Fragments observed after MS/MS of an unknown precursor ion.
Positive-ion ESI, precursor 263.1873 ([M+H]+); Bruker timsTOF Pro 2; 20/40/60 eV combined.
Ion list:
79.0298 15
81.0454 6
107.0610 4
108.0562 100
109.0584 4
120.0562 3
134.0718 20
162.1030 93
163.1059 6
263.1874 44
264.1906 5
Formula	C14H22N4O
Smiles	CC1CN(C2CCN(c3cnccn3)CC2)CCO1
